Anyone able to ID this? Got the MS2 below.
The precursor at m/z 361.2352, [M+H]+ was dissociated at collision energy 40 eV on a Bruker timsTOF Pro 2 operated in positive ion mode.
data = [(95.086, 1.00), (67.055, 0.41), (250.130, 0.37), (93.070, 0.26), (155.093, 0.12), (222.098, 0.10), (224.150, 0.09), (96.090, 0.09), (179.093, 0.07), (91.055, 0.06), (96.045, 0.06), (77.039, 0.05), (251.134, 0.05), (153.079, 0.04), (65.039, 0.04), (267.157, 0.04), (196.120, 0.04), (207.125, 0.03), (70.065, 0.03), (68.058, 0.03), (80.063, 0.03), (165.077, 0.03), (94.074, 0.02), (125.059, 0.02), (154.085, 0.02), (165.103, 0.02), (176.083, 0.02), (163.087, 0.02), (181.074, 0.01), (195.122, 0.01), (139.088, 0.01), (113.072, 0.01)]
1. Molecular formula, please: C18H28N6O2
2. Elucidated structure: CN(Cc1cc(=O)[nH]c(N)n1)C1CCN(C(=O)NC(C2CC2)C2CC2)C1
